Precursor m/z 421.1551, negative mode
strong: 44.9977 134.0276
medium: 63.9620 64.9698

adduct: [M+HCOO]-
neutral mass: 376.1569
candidate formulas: C18H24N4O3S (0.0 ppm), C17H28O7S (+3.5 ppm), C15H31ClF2N2S2 (-4.3 ppm); 50 CHNOPSFCl formulas within 5 ppm
formula: C18H24N4O3S
fragments: 134.0276 C4H8NO2S-; 64.9698 HO2S-; 63.9620 O2S-
smiles: Cn1cc(CCCNC(=O)c2cccc(S(=O)(=O)N3CCCC3)c2)cn1
instrument: Orbitrap ID-X
collision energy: NCE 60
